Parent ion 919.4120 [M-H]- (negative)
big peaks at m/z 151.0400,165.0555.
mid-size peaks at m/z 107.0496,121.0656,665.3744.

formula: C50H64O16
fragments: 165.0555 C9H9O3-, 121.0656 C8H9O-
smiles: COc1cccc(C)c1C(=O)OC1CC(OC2C(O)CC(OC3CCCC4C3C=CC3CCCCC=CC5C=C(C(=O)O)C(C)CC56OC(=O)C(=C6O)OC(=O)C34C)OC2C)OC(C)C1O
name: Deschlorothricin
instrument: Orbitrap ID-X
collision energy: NCE 30
